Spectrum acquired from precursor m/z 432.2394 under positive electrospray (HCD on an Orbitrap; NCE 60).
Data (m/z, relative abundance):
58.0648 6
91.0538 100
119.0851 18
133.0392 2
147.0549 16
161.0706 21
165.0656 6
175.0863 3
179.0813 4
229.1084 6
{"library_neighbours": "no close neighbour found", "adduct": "[M+H]+", "neutral_mass": "431.2321", "formula": "C25H29N5O2", "fragments": "229.1084 C12H13N4O+, 119.0851 C9H11+, 91.0538 C7H7+, 58.0648 C3H8N+", "groups": "amide, benzene ring, pyridine", "name": "1-{4-[3-(3-CYCLOPROPYL-1,2,4-OXADIAZOL-5-YL)PYRIDIN-2-YL]-1,4-DIAZEPAN-1-YL}-2-PHENYLBUTAN-1-ONE", "smiles": "CCC(C(=O)N1CCCN(c2ncccc2-c2nc(C3CC3)no2)CC1)c1ccccc1"}
